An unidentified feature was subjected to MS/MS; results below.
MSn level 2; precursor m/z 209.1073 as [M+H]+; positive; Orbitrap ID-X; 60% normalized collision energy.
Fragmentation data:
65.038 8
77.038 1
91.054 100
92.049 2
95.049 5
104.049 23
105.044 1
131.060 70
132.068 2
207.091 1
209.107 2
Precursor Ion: C14H13N2+
Fragments: 131.060 C8H7N2+, 91.054 C7H7+
Neutral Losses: C6H6 (benzene) to 131.060
Formula: C14H12N2
Np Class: Alkaloids / Anthranilic acid alkaloids
Groups: benzene ring, imidazole
Smiles: c1ccc(Cc2nc3ccccc3[nH]2)cc1
Name: Bendazol
Reported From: Illicium verum
